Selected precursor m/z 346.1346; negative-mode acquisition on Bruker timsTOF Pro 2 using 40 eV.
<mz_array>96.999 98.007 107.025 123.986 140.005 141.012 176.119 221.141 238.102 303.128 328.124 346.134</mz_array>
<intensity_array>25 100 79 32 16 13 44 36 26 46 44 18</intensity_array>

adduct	[M-H]-
neutral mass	347.1416
precursor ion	C16H20N5O2S-
fragments	328.124 C16H18N5OS-; 303.128 C15H19N4OS-; 238.102 C11H16N3OS-; 221.141 C11H17N4O-; 176.119 C10H14N3-; 123.986 C5H2NOS-; 98.007 C4H4NS-; 96.999 C4H3NS-
neutral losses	H2O (water) to 328.124; CHNO (isocyanic acid) to 303.128
formula	C16H21N5O2S
rdbe	9
groups	amide, tertiary amine, piperidine, thiophene, pyrazole
smiles	CC(C(=O)Nc1sccc1C(N)=O)N1CCC(c2cn[nH]c2)CC1
